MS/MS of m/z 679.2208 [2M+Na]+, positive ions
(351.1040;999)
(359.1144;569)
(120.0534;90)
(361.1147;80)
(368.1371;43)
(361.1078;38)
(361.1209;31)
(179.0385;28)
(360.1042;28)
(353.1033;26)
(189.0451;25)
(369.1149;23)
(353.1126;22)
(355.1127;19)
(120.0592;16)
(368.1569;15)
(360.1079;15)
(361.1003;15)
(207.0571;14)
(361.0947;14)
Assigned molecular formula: C14H15F3N4O2. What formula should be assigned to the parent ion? C28H30F6N8NaO4+. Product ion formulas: 351.1040 C14H15F3N4NaO2+; 120.0534 C4H7N3Na+. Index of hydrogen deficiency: 8. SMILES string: COc1ccc(C(NC(=O)Nc2ccn(C)n2)C(F)(F)F)cc1. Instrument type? Bruker timsTOF Pro 2. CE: 60 eV. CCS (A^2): 248.7.
